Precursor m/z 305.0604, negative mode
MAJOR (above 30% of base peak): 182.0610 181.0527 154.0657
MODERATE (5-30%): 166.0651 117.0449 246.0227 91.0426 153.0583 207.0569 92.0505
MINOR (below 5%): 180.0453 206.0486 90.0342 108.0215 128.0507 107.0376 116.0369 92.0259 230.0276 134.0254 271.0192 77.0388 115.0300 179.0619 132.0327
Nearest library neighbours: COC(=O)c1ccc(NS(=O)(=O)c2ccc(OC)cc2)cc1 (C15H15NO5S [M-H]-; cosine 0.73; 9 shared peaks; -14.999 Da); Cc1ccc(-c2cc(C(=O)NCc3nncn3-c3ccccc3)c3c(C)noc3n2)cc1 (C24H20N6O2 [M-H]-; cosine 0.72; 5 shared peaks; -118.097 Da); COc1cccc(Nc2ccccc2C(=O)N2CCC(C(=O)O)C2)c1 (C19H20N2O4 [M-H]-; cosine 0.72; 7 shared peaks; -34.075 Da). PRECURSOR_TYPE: [M-H]-. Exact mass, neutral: 306.0674. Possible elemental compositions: C14H14N2O4S (+0.8 ppm), C8H15N6O3PS (+4.2 ppm), C11H12F2N2O6 (+4.4 ppm), C12H11FN6OS (-7.3 ppm), C14H15ClN4S (-9.5 ppm); 71 CHNOPSFCl formulas within 10 ppm. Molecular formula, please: C14H14N2O4S. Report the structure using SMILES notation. COc1ccccc1S(=O)(=O)Nc1ccccc1C(N)=O. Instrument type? Bruker timsTOF Pro 2. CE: 60 eV. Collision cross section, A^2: 163.4.
